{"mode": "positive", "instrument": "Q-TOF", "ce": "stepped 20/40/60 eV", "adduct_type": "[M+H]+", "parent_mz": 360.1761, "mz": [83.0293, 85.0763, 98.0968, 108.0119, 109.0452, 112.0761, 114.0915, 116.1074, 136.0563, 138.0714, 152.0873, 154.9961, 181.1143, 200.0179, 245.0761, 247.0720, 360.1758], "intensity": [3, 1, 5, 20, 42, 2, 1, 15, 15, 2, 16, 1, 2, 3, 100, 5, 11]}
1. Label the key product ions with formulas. 245.0761 C10H14FN2O2S+, 200.0179 C8H7FNO2S+, 152.0873 C9H11FN+, 136.0563 C8H7FN+, 116.1074 C6H14NO+, 109.0452 C7H6F+, 108.0119 C2H6NO2S+, 98.0968 C6H12N+
2. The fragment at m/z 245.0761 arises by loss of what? C6H13NO
3. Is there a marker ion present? 109.0452 = fluorobenzyl
4. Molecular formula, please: C16H26FN3O3S
5. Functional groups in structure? tertiary amine; sulfonamide; benzene ring; morpholine; aryl fluoride
6. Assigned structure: CC1CN(S(=O)(=O)NCC(c2cccc(F)c2)N(C)C)CC(C)O1
